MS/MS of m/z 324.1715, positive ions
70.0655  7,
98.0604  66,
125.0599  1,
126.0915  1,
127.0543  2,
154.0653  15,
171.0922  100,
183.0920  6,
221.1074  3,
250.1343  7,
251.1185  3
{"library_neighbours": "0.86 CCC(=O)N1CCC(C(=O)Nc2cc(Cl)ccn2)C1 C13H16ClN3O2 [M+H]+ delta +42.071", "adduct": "[M+H]+", "candidate_formulas": "C19H21N3O2 (+2.6 ppm), C15H27ClFNO3 (-6.6 ppm), C14H21F4N3O (+6.6 ppm), C16H25N3O2S (-7.8 ppm), C14H19F2N7 (-8.6 ppm); 29 CHNOPSFCl formulas within 10 ppm", "formula": "C19H21N3O2", "fragments": "250.1343 C16H16N3+, 171.0922 C11H11N2+, 154.0653 C11H8N+, 98.0604 C5H8NO+, 70.0655 C4H8N+", "diagnostic_ions": "70.0655 = pyrrolinium (proline/pyrrolidine immonium)", "rdbe": "11", "smiles": "CCC(=O)N1CCC(C(=O)Nc2ncccc2-c2ccccc2)C1", "instrument": "Bruker timsTOF Pro 2", "collision_energy": "40 eV", "ccs": "172.3"}
